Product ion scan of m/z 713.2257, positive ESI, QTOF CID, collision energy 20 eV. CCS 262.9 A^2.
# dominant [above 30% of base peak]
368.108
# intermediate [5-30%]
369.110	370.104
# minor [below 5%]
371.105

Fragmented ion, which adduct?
[2M+Na]+
Which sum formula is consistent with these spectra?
C14H23N3O3S2
